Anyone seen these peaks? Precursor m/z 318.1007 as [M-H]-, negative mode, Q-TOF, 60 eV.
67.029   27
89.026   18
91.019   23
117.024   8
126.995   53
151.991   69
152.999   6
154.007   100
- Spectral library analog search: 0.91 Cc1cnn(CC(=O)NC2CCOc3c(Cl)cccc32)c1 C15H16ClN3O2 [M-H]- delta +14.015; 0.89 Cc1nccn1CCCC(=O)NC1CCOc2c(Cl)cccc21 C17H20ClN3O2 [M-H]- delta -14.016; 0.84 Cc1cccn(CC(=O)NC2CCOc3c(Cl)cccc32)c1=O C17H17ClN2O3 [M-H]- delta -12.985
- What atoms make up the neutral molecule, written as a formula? C16H18ClN3O2
- For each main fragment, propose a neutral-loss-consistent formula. 154.007 C7H5ClNO-; 151.991 C7H3ClNO-; 126.995 C6H4ClO-
- Key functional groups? amide, benzene ring, pyrazole, aryl chloride
- Name: N-(8-chloro-3,4-dihydro-2H-1-benzopyran-4-yl)-4-(1H-pyrazol-1-yl)butanamide
- What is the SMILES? N(C(=O)CCCn1cccn1)C1CCOc2c(Cl)cccc21
